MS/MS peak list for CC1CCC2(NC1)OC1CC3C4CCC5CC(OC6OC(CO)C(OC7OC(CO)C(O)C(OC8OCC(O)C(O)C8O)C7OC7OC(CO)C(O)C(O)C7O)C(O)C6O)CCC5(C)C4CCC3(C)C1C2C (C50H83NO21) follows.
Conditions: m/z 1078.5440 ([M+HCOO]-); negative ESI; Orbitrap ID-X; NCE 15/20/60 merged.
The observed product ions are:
71.013,100
73.029,25
85.029,72
89.024,30
97.029,24
101.024,95
113.024,71
1032.534,38
